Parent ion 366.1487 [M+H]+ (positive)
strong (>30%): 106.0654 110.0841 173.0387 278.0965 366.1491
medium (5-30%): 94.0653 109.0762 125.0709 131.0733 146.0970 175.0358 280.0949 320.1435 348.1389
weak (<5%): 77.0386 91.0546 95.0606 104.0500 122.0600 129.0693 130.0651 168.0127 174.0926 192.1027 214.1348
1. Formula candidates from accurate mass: C12H26F2NO7P (-0.2 ppm), C17H23N3O4S (+1.4 ppm), C14H24FN3O5S (-1.8 ppm), C15H26ClFN3O2P (-5.7 ppm), C23H18F3N (+6.3 ppm); 83 CHNOPSFCl formulas within 10 ppm
2. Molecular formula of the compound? C17H23N3O4S
3. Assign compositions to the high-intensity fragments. 348.1389 C17H22N3O3S+, 320.1435 C16H22N3O2S+, 278.0965 C13H16N3O2S+, 146.0970 C10H12N+, 110.0841 C6H10N2+, 109.0762 C6H9N2+, 106.0654 C7H8N+, 94.0653 C6H8N+
4. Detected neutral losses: H2O (water) to 348.1389; CH2O2 (formic acid (or H2O + CO)) to 320.1435
5. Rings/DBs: 8
6. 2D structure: Cc1nn(C)c(C)c1S(=O)(=O)Nc1ccc(CC(CC)C(=O)O)cc1
7. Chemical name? 2-{[4-(1,3,5-trimethyl-1H-pyrazole-4-sulfonamido)phenyl]methyl}butanoic acid
8. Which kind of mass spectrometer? Bruker timsTOF Pro 2
9. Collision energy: stepped 20/40/60 eV
10. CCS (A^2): 174.6
